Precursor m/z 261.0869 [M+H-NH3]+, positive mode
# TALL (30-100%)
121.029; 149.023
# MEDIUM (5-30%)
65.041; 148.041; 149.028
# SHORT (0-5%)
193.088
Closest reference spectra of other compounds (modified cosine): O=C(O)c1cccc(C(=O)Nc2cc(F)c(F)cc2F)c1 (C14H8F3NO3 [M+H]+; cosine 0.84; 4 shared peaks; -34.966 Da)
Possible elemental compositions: C13H15N3O4 (-0.3 ppm), C13H18ClF2NO (+6.0 ppm), C11H20NO5P (-6.3 ppm), C7H17F2N3O6 (-8.5 ppm); 21 CHNOPSFCl formulas within 10 ppm
Formula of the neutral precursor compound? C13H15N3O4
Annotate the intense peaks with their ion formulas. 149.023 C8H5O3+; 148.041 C8H6NO2+; 121.029 C7H5O2+
What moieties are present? carboxylic acid, amide, urea, benzene ring, pyrrolidine
Proposed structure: NC(=O)N1CCC(NC(=O)c2cccc(C(=O)O)c2)C1
What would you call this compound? 3-[(1-carbamoylpyrrolidin-3-yl)carbamoyl]benzoic acid
Instrument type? Bruker timsTOF Pro 2
Energy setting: 40 eV
CCS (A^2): 158.3
